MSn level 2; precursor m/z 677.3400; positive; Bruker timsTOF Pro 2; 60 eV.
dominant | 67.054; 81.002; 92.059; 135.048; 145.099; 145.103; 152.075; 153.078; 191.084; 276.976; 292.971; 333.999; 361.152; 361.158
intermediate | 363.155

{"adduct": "[2M+H]+", "formula": "C17H26N2O3S", "fragments": "191.084 C7H15N2O2S+; 145.099 C11H13+; 67.054 C5H7+", "smiles": "C(=O)(NC(C)CCS(C)(=O)=O)NC(c1ccccc1)C1CCC1"}
